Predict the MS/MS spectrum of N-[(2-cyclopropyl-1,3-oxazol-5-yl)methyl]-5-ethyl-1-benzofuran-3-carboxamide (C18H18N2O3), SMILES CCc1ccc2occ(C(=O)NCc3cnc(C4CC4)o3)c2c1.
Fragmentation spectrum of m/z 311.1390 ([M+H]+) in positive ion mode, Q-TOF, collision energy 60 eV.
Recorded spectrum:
{"data": [[91.055,34,"C7H7+"],[102.047,25,"C8H6+"],[115.055,60,"C9H7+"],[117.071,15,"C9H9+"],[130.042,64,"C9H6O+"],[144.046,6,"C9H6NO+"],[158.038,14,"C10H6O2+"],[172.077,18,"C11H10NO+"],[173.061,100,"C11H9O2+"]]}
